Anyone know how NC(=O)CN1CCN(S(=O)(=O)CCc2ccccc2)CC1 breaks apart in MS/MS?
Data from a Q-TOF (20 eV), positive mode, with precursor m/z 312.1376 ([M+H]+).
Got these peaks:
mass = { 267.117, 312.138, 105.070, 269.114, 99.092, 248.176 };
h = { 100, 74, 10, 8, 3, 3 };
label = ["C13H19N2O2S+", "C14H22N3O3S+", "C8H9+", "", "C5H11N2+", ""]
CCS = 173.4
